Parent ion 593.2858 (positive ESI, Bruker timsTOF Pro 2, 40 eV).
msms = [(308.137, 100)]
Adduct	[2M+Na]+
Neutral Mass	285.1477
Formula	C16H19N3O2
Precursor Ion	C32H38N6NaO4+
